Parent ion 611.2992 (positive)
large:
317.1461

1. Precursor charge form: [2M+Na]+
2. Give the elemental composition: C13H21F3N2O2
3. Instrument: Bruker timsTOF Pro 2
4. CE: 60 eV
5. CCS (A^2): 231.9
